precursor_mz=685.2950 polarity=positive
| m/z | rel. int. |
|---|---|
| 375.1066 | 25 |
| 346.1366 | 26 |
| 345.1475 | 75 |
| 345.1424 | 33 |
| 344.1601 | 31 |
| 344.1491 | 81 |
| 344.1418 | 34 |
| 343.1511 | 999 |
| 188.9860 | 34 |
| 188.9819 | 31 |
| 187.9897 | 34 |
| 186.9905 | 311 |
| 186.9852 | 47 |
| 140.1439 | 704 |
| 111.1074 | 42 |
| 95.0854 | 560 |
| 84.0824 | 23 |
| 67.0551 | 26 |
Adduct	[2M+H]+
Formula	C16H26N2O2S2
Fragments	343.1511 C16H27N2O2S2+, 140.1439 C9H18N+, 95.0854 C7H11+
Rdbe	5
Smiles	CSc1ccccc1S(=O)(=O)NC1CCC(CN(C)C)CC1
Instrument	Bruker timsTOF Pro 2
Collision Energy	60 eV
Ccs	267.3
